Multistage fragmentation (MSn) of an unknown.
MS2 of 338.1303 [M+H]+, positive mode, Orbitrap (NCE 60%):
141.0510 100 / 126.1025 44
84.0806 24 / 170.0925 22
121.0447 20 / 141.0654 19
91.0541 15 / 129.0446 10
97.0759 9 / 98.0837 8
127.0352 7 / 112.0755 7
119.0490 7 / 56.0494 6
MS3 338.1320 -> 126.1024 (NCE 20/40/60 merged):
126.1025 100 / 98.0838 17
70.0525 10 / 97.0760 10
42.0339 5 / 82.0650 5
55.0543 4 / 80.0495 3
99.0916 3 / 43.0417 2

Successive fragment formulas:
C16H18F2N3O3+ -(C10H6F2O3)-> C6H12N3+
Q: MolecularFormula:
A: C16H17F2N3O3
Q: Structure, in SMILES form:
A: O=C(CCc1cccc(F)c1F)N1CCCC(c2n[nH]c(=O)o2)C1
